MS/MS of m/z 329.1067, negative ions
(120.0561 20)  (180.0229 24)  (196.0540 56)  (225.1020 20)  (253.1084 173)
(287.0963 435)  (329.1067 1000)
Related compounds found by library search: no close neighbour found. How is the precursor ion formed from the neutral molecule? [M-H]-. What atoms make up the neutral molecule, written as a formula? C16H18N4O2S. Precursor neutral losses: C2H2O (ketene) to 287.0963. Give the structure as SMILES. CC(=O)Nc1c2c(nn1CC(=O)NCc1ccccc1)CSC2. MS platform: Orbitrap ID-X. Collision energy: 20% (normalized).
